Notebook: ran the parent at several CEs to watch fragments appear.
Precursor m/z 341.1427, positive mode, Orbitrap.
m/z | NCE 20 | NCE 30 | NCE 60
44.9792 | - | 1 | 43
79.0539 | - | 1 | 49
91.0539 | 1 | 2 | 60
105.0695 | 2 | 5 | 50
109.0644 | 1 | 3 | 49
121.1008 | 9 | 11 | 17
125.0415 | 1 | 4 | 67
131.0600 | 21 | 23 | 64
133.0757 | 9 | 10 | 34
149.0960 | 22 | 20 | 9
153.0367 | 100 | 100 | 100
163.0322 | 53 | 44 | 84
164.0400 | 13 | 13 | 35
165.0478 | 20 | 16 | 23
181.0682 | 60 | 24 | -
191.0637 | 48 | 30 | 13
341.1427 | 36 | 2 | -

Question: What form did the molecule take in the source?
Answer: [M+H]+
Question: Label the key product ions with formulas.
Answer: 181.0682 C10H13OS+; 149.0960 C10H13O+; 121.1008 C9H13+; 109.0644 C7H9O+; 105.0695 C8H9+; 91.0539 C7H7+; 79.0539 C6H7+; 44.9792 CHS+
Question: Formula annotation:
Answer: C18H20N4OS
Question: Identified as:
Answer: 5-{[2-(3,4-dimethylphenoxy)ethyl]sulfanyl}-1-(4-methylphenyl)-1H-tetraazole
Question: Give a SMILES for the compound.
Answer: S(CCOc1ccc(C)c(C)c1)c1nnnn1-c1ccc(C)cc1
